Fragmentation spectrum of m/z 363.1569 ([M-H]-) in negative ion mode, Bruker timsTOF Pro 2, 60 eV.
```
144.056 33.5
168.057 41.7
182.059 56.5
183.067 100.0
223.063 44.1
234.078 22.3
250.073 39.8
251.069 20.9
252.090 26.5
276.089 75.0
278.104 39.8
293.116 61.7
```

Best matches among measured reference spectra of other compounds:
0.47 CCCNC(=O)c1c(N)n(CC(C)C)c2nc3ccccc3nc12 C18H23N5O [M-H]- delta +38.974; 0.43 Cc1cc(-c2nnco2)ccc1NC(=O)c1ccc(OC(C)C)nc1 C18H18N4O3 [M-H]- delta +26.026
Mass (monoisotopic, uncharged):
364.1648
From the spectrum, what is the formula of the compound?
C19H20N6O2
Propose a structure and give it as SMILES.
Cc1nnc(C23CCC2CCN3C(=O)Cc2ccc(-n3cnnc3)cc2)o1
